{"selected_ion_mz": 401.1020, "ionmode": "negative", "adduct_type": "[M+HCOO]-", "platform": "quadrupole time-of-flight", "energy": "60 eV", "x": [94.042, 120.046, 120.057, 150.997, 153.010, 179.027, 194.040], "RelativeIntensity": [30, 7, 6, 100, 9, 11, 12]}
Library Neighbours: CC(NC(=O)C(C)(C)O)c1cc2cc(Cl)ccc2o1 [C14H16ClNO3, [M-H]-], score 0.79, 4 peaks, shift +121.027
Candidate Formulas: C18H17ClN4O2 (-0.6 ppm), C11H22ClN4O5P (+6.1 ppm), C13H23Cl2FN4S (+9.4 ppm); 106 CHNOPSFCl formulas within 10 ppm
Formula: C18H17ClN4O2
Fragments: 194.040 C10H9ClNO-, 150.997 C8H4ClO-, 94.042 C4H4N3-
Smiles: O=C(c1cc2cc(Cl)ccc2o1)N1CCC(Nc2cccnn2)CC1
